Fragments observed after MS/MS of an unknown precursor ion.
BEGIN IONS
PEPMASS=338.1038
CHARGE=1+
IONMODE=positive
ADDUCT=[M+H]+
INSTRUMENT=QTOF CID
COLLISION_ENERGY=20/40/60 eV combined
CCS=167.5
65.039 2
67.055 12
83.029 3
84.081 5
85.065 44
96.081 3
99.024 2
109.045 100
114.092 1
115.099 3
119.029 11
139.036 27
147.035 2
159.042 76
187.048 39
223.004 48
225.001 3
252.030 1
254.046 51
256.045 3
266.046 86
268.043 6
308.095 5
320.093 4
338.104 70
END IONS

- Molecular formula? C14H18F3NO3S
- Translate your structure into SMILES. CN(CC1CCOC1)S(=O)(=O)c1ccc(CC(F)(F)F)cc1
